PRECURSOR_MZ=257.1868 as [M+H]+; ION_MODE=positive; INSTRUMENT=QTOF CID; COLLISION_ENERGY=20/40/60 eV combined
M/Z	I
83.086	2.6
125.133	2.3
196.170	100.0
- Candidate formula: C13H24N2O3
- Major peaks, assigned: 196.170 C12H22NO+
- Putative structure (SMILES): C1C(C(=O)NCCOC(N)=O)CC(C)CC1(C)C
